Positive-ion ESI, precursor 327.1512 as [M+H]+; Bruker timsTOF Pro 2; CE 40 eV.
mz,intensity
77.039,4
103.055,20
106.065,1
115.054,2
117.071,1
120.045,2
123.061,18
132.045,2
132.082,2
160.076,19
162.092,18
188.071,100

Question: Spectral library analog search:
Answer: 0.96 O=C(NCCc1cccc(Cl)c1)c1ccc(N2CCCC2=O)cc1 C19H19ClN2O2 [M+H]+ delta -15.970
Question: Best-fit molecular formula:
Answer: C19H19FN2O2
Question: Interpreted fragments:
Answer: 188.071 C11H10NO2+; 162.092 C10H12NO+; 123.061 C8H8F+; 103.055 C8H7+; 77.039 C6H5+
Question: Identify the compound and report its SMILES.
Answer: O=C(NCCc1cccc(F)c1)c1ccc(N2CCCC2=O)cc1
Question: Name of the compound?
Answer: N-[2-(3-fluorophenyl)ethyl]-4-(2-oxopyrrolidin-1-yl)benzamide
